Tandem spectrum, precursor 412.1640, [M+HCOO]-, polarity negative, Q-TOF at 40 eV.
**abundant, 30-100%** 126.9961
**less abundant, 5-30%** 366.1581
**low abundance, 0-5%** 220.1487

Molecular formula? C18H26ClN3O3. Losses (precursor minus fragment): CH2O2 (formic acid from the adduct) to 366.1581. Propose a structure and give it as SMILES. C(COc1ccc(Cl)cc1)N1CCC(NC(=O)C2CC(O)CN2)CC1.
